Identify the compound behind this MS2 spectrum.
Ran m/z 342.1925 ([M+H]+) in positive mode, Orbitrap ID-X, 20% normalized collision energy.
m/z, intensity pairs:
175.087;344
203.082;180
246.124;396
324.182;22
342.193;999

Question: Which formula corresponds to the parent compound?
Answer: C18H23N5O2
Question: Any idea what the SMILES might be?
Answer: Cc1cc(C)n(CCNC(=O)CN2CCN(c3ccccc3)C2=O)n1
